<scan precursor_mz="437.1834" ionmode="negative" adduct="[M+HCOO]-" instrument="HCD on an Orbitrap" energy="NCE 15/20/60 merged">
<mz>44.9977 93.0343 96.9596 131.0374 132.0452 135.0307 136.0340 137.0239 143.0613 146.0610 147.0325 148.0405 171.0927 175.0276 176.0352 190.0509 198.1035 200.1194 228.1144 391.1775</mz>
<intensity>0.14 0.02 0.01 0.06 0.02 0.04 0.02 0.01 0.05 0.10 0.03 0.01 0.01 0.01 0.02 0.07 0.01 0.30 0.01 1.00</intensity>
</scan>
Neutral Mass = 392.1848
Candidate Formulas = C19H33FO3S2 (-0.8 ppm), C22H24N4O3 (+0.9 ppm), C21H29ClN2O3 (-3.8 ppm); 47 CHNOPSFCl formulas within 5 ppm
Formula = C22H24N4O3
Smiles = COc1cccc(C(=O)NCC(=O)N2CCC(c3c[nH]c4ncccc34)CC2)c1
